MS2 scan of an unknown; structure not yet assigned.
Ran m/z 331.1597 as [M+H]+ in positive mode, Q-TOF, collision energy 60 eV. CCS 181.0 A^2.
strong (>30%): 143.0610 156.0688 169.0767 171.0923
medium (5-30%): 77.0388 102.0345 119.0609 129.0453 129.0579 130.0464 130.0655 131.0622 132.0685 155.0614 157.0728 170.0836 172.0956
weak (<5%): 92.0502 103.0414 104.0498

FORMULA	C17H22N4OS
SMILES	c1(CNC(=O)NCC2(SC)CC2)nc2ccccc2n1C1CC1
